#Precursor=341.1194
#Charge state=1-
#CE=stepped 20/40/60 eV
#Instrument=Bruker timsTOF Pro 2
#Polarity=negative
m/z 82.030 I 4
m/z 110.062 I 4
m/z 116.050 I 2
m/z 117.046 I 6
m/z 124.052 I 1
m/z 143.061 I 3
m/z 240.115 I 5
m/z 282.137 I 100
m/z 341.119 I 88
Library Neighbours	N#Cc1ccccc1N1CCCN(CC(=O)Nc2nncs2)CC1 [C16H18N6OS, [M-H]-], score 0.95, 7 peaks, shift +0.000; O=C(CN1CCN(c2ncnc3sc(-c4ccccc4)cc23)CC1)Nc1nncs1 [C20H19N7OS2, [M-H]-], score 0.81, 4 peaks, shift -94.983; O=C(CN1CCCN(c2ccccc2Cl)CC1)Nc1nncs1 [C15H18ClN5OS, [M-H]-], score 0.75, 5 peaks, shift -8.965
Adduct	[M-H]-
Formula	C16H18N6OS
Smiles	N#Cc1ccc(N2CCCN(CC(=O)Nc3nncs3)CC2)cc1
